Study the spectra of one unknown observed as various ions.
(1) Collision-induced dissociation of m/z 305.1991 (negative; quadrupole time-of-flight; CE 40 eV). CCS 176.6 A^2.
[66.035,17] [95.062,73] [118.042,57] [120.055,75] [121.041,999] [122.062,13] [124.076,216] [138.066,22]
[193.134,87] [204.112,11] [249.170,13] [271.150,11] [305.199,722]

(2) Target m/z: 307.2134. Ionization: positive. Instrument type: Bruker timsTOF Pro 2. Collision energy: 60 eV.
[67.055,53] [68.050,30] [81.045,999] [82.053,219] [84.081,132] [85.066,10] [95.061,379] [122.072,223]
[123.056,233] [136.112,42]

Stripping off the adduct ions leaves 306.2064 from 305.1991 as [M-H]-, 306.2061 from 307.2134 as [M+H]+.
formula	C16H26N4O2
fragments	from the [M-H]- precursor, 193.134 C11H17N2O-; 124.076 C7H10NO-; 121.041 C6H5N2O-; 120.055 C6H6N3-; 95.062 C5H7N2-
smiles	COC1CCN(C2CCCC2NC(=O)CCc2c[nH]cn2)C1
